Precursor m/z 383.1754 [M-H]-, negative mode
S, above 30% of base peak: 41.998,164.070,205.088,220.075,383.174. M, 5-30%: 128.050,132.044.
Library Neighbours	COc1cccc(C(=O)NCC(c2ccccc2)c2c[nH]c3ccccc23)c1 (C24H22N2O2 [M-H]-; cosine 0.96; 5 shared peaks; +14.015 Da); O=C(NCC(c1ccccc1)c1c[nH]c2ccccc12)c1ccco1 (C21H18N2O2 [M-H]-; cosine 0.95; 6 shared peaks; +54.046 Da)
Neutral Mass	384.1838
Formula	C25H24N2O2
Precursor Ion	C25H23N2O2-
Fragments	220.075 C15H10NO-; 205.088 C15H11N-; 164.070 C9H10NO2-; 132.044 C8H6NO-; 41.998 CNO-
Smiles	CCOc1ccc(C(=O)NCC(c2ccccc2)c2c[nH]c3ccccc23)cc1
Instrument	Orbitrap ID-X
Collision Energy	stepped or merged NCE 20/30/60
